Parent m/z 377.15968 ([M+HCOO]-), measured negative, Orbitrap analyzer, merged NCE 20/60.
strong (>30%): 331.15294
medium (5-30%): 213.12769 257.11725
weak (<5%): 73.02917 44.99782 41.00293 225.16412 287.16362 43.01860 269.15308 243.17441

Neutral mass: 332.1624. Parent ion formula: C20H25O7-. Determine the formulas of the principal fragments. 331.15294 C19H23O5-; 257.11725 C16H17O3-; 213.12769 C15H17O-; 73.02917 C3H5O2-; 44.99782 CHO2-; 41.00293 C2HO-. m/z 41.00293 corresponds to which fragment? C2HO-. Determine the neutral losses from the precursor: CH2O2 (formic acid from the adduct) to 331.15294. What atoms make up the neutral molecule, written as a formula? C19H24O5. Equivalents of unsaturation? 8. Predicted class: Lipids and lipid-like molecules > Prenol lipids > Diterpenoids. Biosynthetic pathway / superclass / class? Terpenoids; Diterpenoids; Gibberellins. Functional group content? carboxylic acid, lactone, alcohol. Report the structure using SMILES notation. C=C1CC23CC1CCC2C12CCC(O)C(C)(C(=O)O1)C2C3C(=O)O. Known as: Gibberellin A4. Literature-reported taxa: Pisum sativum, Pinus sylvestris, among others.
